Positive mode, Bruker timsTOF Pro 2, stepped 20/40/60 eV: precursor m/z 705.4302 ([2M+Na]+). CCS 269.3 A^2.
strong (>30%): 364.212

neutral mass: 341.2216
formula: C19H27N5O
